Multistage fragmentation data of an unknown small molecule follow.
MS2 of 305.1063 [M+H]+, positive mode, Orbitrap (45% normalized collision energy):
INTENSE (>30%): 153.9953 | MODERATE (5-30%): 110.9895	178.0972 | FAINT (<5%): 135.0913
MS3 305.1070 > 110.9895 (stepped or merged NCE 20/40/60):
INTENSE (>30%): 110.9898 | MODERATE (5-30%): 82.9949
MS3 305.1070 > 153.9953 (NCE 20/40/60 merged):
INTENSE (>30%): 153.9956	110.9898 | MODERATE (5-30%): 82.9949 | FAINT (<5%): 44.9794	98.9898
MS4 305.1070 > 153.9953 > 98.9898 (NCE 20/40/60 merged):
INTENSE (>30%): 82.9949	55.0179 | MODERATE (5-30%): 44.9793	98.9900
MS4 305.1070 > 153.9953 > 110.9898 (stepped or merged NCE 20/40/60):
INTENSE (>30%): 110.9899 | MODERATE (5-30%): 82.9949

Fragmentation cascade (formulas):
C14H17N4O2S+ -(C9H14N4O)-> C5H3OS+
C14H17N4O2S+ -(C8H13N3)-> C6H4NO2S+ -(C2HNO)-> C4H3OS+
C14H17N4O2S+ -(C8H13N3)-> C6H4NO2S+ -(CHNO)-> C5H3OS+
So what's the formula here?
C14H16N4O2S
Structure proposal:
NC(=O)c1ccc(C(=O)N2CCC(c3ncc[nH]3)CC2)s1
